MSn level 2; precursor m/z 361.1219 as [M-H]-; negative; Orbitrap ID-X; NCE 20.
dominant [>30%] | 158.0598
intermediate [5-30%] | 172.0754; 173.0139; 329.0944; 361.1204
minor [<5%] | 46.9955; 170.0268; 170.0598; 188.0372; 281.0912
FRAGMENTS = 329.0944 C17H17N2O3S-; 188.0372 C7H10NO3S-; 173.0139 C6H7NO3S-; 172.0754 C11H10NO-; 158.0598 C10H8NO-
NEUTRAL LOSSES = CH4O (methanol) to 329.0944
FORMULA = C18H22N2O4S
SMILES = COC(=O)C(CCSC)NC(=O)Cn1cc(C(C)=O)c2ccccc21
